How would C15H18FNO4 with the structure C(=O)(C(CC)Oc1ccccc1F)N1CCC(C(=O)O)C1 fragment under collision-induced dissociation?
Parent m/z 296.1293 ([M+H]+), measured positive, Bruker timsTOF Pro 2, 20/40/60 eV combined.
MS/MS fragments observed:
- 69.0339 6
- 70.0657 29
- 83.0295 6
- 96.0448 5
- 98.0604 57
- 110.0603 15
- 111.0243 6
- 114.0554 7
- 116.0710 80
- 124.0394 6
- 125.0402 19
- 140.1072 6
- 142.0503 61
- 152.0712 17
- 153.0717 47
- 156.1021 7
- 170.0816 100
- 184.0972 21
- 185.1053 50
- 296.1299 87
